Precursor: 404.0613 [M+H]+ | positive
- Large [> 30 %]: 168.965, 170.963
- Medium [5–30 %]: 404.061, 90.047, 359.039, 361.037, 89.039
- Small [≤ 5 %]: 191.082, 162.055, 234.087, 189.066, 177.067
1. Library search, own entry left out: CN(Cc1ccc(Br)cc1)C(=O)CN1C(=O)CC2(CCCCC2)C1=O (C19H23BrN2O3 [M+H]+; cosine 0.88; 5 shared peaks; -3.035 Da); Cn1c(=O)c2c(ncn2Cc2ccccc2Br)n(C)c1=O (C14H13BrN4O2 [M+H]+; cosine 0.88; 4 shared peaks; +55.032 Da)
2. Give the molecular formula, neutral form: C18H18BrN3O3
3. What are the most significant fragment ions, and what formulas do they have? 359.039 C17H16BrN2O2+; 191.082 C10H11N2O2+; 168.965 C7H6Br+; 90.047 C7H6+; 89.039 C7H5+
4. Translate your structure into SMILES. NC(=O)CN(CCn1c(=O)oc2ccccc21)Cc1ccc(Br)cc1
5. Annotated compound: 2-{[(4-bromophenyl)methyl][2-(2-oxo-2,3-dihydro-1,3-benzoxazol-3-yl)ethyl]amino}acetamide
6. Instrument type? Bruker timsTOF Pro 2
7. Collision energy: 20/40/60 eV combined
8. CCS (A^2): 184.5
